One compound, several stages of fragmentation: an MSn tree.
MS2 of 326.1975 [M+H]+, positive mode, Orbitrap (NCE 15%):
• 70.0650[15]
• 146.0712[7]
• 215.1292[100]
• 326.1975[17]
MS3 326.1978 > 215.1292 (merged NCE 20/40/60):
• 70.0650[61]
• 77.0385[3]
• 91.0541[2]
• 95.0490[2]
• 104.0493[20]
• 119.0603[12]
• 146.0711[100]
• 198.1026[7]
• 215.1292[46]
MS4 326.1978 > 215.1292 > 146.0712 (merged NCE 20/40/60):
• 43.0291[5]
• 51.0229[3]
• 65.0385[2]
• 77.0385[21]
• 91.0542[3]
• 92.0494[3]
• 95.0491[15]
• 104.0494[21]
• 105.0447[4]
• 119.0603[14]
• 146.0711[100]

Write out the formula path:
C18H24N5O+ -(C6H9NO)-> C12H15N4+ -(C4H7N)-> C8H8N3+
FORMULA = C18H23N5O
SMILES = C1(c2nc(-c3ccccc3)n[nH]2)CCCN1C(=O)NC1CCCC1
